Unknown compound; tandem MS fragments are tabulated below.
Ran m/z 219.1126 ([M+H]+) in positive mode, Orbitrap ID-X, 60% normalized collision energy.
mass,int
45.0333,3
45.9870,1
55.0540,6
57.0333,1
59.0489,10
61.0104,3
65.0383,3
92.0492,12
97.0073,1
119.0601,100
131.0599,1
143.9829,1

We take [M+H]+, so the intact neutral weighs 219.1126 - 1.0073 = 218.1053 Da.
Within 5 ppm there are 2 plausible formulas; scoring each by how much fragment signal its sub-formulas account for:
C12H14N2O2 -0.9 ppm, 95%
C7H15ClN6 +3.0 ppm, 6%
The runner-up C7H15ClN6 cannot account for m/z 59.0489, which C12H14N2O2 explains as C3H7O+.
C12H14N2O2 is favoured by the fragmentation data (-0.9 ppm; RDBE 7).
Sub-formulas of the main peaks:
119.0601 C7H7N2+, loss of C5H8O2
59.0489 C3H7O+, loss of C9H8N2O
55.0540 C4H7+, loss of C8H8N2O2
Proposed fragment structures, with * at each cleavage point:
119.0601 *n1cnc2ccccc21
55.0540 *C(*)C(C)C
Final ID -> CC(C)C(C(=O)O)n1cnc2ccccc21 | C12H14N2O2
